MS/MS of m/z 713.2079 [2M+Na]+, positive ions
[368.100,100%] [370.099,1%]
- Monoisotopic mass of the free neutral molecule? 345.1100
- Identify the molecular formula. C15H15F4N3O2
- Precursor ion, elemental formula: C30H30F8N6NaO4+
- Which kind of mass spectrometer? Bruker timsTOF Pro 2
- Which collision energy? 60 eV
- Collision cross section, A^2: 274.0
